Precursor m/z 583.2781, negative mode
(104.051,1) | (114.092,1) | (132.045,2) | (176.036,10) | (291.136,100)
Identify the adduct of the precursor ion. [2M-H]-. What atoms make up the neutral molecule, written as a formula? C15H20N2O4. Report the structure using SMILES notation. c1(CNC(=O)N2CCCC(O)C2C)cccc(C(=O)O)c1. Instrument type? Bruker timsTOF Pro 2. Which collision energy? 40 eV. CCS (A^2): 236.7.
